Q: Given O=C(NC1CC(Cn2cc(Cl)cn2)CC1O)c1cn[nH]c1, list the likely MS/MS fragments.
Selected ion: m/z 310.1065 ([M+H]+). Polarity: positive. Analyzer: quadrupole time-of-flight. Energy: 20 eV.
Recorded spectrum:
large:
181.053 [C9H10ClN2+] 216.091 [C9H15ClN3O+] 292.097 [C13H15ClN5O+]
medium:
79.055 [C6H7+] 96.082 [C6H10N+] 103.006 [C3H4ClN2+] 198.080 [C9H13ClN3+] 310.108 [C13H17ClN5O2+]
